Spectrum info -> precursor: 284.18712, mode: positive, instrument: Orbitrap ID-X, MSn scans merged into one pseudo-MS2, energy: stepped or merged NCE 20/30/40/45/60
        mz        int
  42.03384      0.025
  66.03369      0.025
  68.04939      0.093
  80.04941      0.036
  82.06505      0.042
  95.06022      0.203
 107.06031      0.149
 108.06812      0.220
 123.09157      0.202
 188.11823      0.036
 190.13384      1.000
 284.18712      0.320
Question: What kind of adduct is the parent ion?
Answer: [M+H]+
Question: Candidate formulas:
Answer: C16H21N5 (+0.5 ppm), C12H26FNO5 (+1.2 ppm), C8H25N7O2S (+2.8 ppm), C13H22FN5O (-3.5 ppm)
Question: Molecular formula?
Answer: C16H21N5
Question: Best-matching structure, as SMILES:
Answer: Cc1[nH]ncc1CN(C)c1nc(C2CC2)nc2c1CCC2
